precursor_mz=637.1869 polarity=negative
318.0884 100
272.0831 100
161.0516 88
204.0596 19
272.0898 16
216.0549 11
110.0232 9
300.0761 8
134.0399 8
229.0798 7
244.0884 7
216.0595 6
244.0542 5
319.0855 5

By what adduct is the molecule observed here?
[2M-H]-
What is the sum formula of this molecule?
C15H14FN3O4
Give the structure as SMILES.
O=C(c1ccn(-c2ccc(F)cc2)n1)N1CCC(O)(C(=O)O)C1
So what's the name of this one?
1-[1-(4-fluorophenyl)-1H-pyrazole-3-carbonyl]-3-hydroxypyrrolidine-3-carboxylic acid
Instrument:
Bruker timsTOF Pro 2
Which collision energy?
60 eV
CCS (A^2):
236.1
